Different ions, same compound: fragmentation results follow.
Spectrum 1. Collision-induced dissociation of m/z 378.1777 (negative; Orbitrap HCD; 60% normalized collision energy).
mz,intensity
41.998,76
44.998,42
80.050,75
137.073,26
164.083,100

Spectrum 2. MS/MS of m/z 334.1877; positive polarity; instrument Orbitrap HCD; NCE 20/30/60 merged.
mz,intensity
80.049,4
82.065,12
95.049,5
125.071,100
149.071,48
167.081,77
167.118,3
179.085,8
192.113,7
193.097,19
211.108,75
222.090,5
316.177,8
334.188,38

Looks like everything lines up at 333.1795 from 378.1777 as [M+HCOO]-, 333.1804 from 334.1877 as [M+H]+ neutral.
Formula: C16H23N5O3
Fragments: from the [M+HCOO]- precursor, 164.083 C8H10N3O-; 137.073 C7H9N2O-; 80.050 C5H6N-; 41.998 CNO-
Smiles: CC1=NNC(=O)C1CCNC(=O)c1nn(C)c2c1CC(C)OC2C
